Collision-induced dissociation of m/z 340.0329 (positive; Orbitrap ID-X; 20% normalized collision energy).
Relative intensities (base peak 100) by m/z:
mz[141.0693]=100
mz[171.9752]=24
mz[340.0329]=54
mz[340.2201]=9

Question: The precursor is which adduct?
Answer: [M+H]+
Question: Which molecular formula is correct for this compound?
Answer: C18H14BrNO
Question: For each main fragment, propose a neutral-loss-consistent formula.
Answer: 171.9752 C6H7BrN+; 141.0693 C11H9+
Question: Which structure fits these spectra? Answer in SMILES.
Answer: O=C(Cc1ccc2ccccc2c1)Nc1cccc(Br)c1
